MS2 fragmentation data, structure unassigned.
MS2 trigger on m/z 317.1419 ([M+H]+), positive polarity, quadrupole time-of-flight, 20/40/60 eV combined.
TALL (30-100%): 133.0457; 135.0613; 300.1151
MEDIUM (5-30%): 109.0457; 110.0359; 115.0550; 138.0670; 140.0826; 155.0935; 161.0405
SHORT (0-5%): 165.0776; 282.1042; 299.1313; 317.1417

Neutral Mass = 316.1336
Precursor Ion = C16H18FN4O2+
Fragments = 300.1151 C16H15FN3O2+, 161.0405 C10H6FO+, 135.0613 C9H8F+, 133.0457 C9H6F+, 109.0457 C7H6F+
Neutral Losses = H3N (ammonia) to 300.1151
Diagnostic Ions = 109.0457 = fluorobenzyl
Formula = C16H17FN4O2
Rdbe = 10
Groups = amide, benzene ring, pyrazole, aryl fluoride
Smiles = CCn1cc(NC(=O)C2CCc3cc(F)ccc32)c(C(N)=O)n1
